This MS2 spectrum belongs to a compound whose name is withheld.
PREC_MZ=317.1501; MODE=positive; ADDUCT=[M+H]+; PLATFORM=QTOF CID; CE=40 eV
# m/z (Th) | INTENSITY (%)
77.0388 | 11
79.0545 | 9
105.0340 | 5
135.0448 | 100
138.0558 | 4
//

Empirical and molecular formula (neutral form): C17H20N2O4. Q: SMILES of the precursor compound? CCN(Cc1cccc2c1OCO2)C(=O)c1cc(C(C)C)no1.
